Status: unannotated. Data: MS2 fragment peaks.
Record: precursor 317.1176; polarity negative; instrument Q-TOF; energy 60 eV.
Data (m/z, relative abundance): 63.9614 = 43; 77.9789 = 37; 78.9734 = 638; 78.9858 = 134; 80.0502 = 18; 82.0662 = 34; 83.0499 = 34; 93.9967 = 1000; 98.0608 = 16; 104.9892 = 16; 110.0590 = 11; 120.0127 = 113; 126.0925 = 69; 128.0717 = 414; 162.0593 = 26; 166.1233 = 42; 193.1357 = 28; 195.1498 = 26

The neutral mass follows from [M-H]- as 317.1176 + 1.0073 = 318.1249 Da.
58 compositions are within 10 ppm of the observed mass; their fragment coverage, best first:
C13H22N2O5S -0.2 ppm, 100%
C12H20FN4O3P -2.6 ppm, 98%
C10H23FN2O6S -3.8 ppm, 97%
C11H24F2N2O2S2 +0.5 ppm, 96%
Coverage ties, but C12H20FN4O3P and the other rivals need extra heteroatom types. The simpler C13H22N2O5S is right (-0.2 ppm; RDBE 4).
Given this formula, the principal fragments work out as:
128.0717 C6H10NO2-, loss of C7H11NO3S
126.0925 C7H12NO-, loss of C6H9NO4S
120.0127 C3H6NO2S-, loss of C10H15NO3
93.9967 CH4NO2S-, loss of C12H17NO3
78.9858 CH3O2S-, loss of C12H18N2O3
78.9734 HNO2S-, loss of C13H20NO3
63.9614 O2S-, loss of C13H21N2O3
Product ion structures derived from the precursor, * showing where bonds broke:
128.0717 *NC1(C(=O)O)CCCC1
93.9967 *N(*)S(C)(=O)=O
78.9858 *S(C)(=O)=O
Assigned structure CS(=O)(=O)N1CCCC(C(=O)NC2(C(=O)O)CCCC2)C1; molecular formula C13H22N2O5S.
